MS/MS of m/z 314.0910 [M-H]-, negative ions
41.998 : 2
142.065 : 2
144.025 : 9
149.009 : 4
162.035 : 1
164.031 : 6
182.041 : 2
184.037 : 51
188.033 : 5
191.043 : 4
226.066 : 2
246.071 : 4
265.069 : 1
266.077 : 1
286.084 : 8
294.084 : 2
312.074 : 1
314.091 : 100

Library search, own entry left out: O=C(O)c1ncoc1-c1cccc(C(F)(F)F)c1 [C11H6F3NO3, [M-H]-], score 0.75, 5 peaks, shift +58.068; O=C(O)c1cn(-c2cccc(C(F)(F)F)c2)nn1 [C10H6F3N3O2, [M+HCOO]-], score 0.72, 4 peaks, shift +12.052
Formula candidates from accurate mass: C17H12F3N3 (-0.2 ppm), C12H18N3O5P (-0.4 ppm), C11H14FN5O5 (+1.2 ppm), C12H18FN5S2 (-1.6 ppm), C10H21NO8S (-1.6 ppm); 22 CHNOPSFCl formulas within 5 ppm
What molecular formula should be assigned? C17H12F3N3
Structure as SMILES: FC(F)(F)c1cccc(Nc2ccc(-c3ccccc3)nn2)c1
MS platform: Orbitrap ID-X
Collision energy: NCE 20/45/60 merged
